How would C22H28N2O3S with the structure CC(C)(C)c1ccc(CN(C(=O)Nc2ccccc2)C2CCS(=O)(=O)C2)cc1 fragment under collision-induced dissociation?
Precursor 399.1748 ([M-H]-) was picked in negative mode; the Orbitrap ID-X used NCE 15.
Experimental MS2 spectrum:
| Product m/z | Height (%) |
| :--- | :--- |
| 92.050 | 66 |
| 160.112 | 4 |
| 188.107 | 12 |
| 281.165 | 100 |
| 399.174 | 3 |
